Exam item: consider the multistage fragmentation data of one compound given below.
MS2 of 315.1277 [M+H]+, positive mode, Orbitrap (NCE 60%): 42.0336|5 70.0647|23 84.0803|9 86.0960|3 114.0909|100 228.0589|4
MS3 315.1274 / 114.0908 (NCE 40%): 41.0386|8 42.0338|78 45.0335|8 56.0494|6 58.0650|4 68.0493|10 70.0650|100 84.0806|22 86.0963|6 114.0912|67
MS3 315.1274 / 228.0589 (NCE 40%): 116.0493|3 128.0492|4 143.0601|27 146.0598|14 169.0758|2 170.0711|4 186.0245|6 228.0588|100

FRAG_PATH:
C16H19N4OS+, minus C10H7N3S gives C6H12NO+
C16H19N4OS+, minus C4H9NO gives C12H10N3S+
Q: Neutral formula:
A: C16H18N4OS
Q: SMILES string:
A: C1CN(CCSc2nnc3ccc4ccccc4n23)CCO1
